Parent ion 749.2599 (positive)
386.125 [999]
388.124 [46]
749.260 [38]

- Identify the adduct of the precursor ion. [2M+Na]+
- Deduce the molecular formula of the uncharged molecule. C18H22ClN3O3
- What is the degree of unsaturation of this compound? 9
- MS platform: Bruker timsTOF Pro 2
- CE: 20/40/60 eV combined
- Collision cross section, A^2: 272.6
